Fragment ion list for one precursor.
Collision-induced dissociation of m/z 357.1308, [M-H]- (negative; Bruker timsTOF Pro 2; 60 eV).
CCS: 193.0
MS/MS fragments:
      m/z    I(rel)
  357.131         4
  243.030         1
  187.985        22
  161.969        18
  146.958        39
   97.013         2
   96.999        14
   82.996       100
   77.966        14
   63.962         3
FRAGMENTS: 187.985 C6H6NO2S2-, 161.969 C4H4NO2S2-, 146.958 C4H3O2S2-, 82.996 C4H3S-, 77.966 NO2S-
FORMULA: C16H26N2O3S2
GROUPS: tertiary amine, sulfonamide, piperidine, thiophene
SMILES: CC1CC(CN2CCC(NS(=O)(=O)c3cccs3)CC2)CCO1
NAME: N-{1-[(2-methyloxan-4-yl)methyl]piperidin-4-yl}thiophene-2-sulfonamide
